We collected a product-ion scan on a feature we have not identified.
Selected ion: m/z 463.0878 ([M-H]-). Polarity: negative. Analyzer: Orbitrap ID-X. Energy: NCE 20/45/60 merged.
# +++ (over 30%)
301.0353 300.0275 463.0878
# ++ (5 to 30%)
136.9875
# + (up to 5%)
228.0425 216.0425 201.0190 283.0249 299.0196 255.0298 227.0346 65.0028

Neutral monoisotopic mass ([M-H]-): 463.0878 + 1.0073 = 464.0951 Da
We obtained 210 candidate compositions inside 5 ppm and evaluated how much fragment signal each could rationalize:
C22H19ClF2N2O5 0.0 ppm, 99%
C21H19F3N4OS2 -0.3 ppm, 99%
C21H19F2N2O6P +0.4 ppm, 99%
C21H20O12 -0.9 ppm, 99%
Tie-break: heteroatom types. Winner C21H20O12 (-0.9 ppm, RDBE 12); runner-up C22H19ClF2N2O5 needs more element kinds.
Explained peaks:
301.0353 C15H9O7-, loss of an anhydrohexose (C6H10O5)
300.0275 C15H8O7-, loss of C6H11O5
Substructures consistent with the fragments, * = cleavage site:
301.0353 *Oc1cc2oc(-c3ccc(O)c(O)c3)cc(=O)c2c(O)c1O
300.0275 *Oc1cc2oc(-c3ccc(O)c(O)c3)cc(=O)c2c(O)c1O
The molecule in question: 6-Hydroxyluteolin 7-glucoside (C21H20O12), SMILES O=c1cc(-c2ccc(O)c(O)c2)oc2cc(OC3OC(CO)C(O)C(O)C3O)c(O)c(O)c12.
What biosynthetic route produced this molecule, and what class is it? Shikimates and Phenylpropanoids; Flavonoids; Flavones
What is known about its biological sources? Globularia alypum, Salvia rosmarinus, Salvia officinalis
